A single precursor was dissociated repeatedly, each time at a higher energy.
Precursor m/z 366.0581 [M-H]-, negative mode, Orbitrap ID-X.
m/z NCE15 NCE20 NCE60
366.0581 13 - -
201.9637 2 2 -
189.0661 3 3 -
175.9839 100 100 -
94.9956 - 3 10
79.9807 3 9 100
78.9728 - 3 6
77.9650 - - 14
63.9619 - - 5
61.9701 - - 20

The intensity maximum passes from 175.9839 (C5H6NO2S2-) at low energy to 79.9807 (H2NO2S-) at high energy.
Determine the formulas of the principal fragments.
175.9839 C5H6NO2S2-, 79.9807 H2NO2S-, 77.9650 NO2S-, 61.9701 NOS-
Composition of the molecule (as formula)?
C15H17N3O4S2
SMILES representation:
CCNC(=O)c1ccc(NC(=O)Cc2ccc(S(N)(=O)=O)s2)cc1
